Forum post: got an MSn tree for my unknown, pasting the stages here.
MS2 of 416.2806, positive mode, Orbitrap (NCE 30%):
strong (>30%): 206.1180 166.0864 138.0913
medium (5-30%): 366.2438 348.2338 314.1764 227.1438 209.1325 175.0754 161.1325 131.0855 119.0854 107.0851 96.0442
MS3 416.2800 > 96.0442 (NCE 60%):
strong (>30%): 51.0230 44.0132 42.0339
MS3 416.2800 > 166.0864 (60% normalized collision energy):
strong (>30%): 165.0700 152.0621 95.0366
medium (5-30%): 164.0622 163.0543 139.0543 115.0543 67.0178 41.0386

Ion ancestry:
C25H38NO4+ -(C20H32O3)-> C5H6NO+
{"adduct": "[M+H-H2O]+", "formula": "C25H39NO5", "class": "Aspochalasins", "np_class": "Alkaloids; Pseudoalkaloids; Cytochalasan alkaloids", "name": "Flavichalasine F", "smiles": "COC1CC(=O)C23C(=O)NC(CC(C)C)C2C(C)C(C)=CC3C=C(C)CCC(O)C1O", "main_genus": "Aspergillus"}
